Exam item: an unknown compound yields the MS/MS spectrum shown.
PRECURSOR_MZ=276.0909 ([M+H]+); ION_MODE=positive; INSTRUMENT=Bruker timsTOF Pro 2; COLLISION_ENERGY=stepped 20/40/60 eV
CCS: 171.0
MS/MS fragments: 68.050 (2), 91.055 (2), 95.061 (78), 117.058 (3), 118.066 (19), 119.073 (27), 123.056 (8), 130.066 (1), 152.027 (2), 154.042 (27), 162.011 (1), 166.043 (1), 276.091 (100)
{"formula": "C14H14ClN3O", "smiles": "c1cc(Cl)c2c(c1)N(C(=O)Cc1cnn(C)c1)CC2"}
